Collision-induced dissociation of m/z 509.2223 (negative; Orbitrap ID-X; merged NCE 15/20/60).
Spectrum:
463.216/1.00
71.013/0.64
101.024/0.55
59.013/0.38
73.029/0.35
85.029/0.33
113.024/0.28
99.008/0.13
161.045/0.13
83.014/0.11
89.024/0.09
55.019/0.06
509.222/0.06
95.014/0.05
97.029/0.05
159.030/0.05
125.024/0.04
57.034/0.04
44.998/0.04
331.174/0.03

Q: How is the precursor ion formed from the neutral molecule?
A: [M+HCOO]-
Q: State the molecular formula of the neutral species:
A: C21H36O11
Q: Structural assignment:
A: CC1(C)C2CC(OC3OC(COC4OCC(O)(CO)C4O)C(O)C(O)C3O)C1(C)CC2O
